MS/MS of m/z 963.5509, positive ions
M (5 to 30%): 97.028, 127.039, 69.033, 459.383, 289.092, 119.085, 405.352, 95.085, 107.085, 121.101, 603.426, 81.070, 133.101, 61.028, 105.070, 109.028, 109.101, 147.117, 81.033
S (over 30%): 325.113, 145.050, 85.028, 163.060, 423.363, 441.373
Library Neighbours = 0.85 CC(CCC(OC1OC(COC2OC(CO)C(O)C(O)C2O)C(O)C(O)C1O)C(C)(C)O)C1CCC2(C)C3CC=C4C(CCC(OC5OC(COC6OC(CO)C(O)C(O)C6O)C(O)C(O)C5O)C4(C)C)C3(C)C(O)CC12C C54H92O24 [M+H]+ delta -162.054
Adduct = [M+H]+
Formula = C48H82O19
Rdbe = 8
Class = Steroids and steroid derivatives
Smiles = OCC1OC(OCC2OC(OC(CCC(C)C3CCC4(C)C5CC=C6C(CCC(O)C6(C)C)C5(C)C(O)CC34C)C(C)(C)O)C(OC3OC(CO)C(O)C(O)C3O)C(O)C2O)C(O)C(O)C1O
Name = Mogroside III A1
Instrument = Orbitrap ID-X
Collision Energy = merged NCE 15/20/60
